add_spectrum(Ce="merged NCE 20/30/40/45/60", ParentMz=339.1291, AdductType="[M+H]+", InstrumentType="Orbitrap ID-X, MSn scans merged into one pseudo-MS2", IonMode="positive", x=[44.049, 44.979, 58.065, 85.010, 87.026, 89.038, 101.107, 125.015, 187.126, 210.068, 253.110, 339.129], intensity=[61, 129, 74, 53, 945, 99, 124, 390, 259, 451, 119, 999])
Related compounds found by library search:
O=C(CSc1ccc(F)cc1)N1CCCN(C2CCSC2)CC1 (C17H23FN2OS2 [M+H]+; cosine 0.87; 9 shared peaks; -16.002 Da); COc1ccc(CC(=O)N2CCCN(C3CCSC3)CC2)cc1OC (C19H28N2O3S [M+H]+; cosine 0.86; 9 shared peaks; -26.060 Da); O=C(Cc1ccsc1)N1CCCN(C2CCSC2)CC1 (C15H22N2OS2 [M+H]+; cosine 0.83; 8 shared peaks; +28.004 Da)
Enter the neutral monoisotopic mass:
338.1220
Formula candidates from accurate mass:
C17H23ClN2OS (-0.4 ppm), C7H21ClF2N8OS (+0.8 ppm), C14H24ClFN2O2S (-3.8 ppm); 31 CHNOPSFCl formulas within 5 ppm
What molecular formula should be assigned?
C17H23ClN2OS
Any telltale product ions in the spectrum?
125.015 = chlorobenzyl
Compound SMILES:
c1(Cl)ccccc1CC(=O)N1CCCN(C2CCSC2)CC1
